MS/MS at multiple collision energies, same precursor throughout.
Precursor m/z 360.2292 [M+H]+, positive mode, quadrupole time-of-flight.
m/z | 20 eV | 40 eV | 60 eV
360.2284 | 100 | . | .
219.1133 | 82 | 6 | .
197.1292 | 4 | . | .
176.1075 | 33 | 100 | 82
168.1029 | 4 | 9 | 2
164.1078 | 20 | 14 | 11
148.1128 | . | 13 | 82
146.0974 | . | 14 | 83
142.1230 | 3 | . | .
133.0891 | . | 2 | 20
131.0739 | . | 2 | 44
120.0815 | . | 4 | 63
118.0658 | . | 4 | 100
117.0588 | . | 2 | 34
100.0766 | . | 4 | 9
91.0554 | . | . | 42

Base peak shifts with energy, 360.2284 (C20H30N3O3+) first, then 118.0658 (C8H8N+) at the top of the ramp.
1. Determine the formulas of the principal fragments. 219.1133 C12H15N2O2+, 176.1075 C11H14NO+, 164.1078 C10H14NO+, 148.1128 C10H14N+, 146.0974 C10H12N+, 133.0891 C9H11N+, 131.0739 C9H9N+, 120.0815 C8H10N+
2. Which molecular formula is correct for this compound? C20H29N3O3
3. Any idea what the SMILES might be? CC1(C2CC2)CN(C(=O)NCc2ccccc2N2CCOCC2)CCO1
